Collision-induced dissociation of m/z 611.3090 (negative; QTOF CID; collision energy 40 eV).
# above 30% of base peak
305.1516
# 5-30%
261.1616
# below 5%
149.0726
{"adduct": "[2M-H]-", "formula": "C16H22N2O4", "fragments": "305.1516 C16H21N2O4-; 261.1616 C15H21N2O2-", "smiles": "CCC1CC(NC(=O)NCc2ccc(C(=O)O)cc2)CCO1", "name": "4-({[(2-ethyloxan-4-yl)carbamoyl]amino}methyl)benzoic acid"}
